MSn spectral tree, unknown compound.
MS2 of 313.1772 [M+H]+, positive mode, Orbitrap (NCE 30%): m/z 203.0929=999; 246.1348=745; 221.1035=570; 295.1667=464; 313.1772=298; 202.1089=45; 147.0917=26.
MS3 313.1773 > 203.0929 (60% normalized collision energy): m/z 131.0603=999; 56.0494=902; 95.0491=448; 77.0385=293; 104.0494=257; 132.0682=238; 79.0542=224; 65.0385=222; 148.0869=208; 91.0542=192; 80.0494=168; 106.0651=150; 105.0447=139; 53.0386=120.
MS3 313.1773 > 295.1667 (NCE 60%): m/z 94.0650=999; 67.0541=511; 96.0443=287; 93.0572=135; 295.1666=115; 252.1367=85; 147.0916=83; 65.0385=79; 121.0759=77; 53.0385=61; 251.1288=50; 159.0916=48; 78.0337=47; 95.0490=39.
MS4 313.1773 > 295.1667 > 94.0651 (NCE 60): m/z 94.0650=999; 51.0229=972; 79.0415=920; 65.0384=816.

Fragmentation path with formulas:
C16H21N6O+ -(C6H10N2)-> C10H11N4O+
C16H21N6O+ -(H2O)-> C16H19N6+ -(C10H11N5)-> C6H8N+
1. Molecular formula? C16H20N6O
2. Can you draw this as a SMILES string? Cc1nn(C)c(C)c1-c1cc(C(=O)NCCn2cccc2)[nH]n1
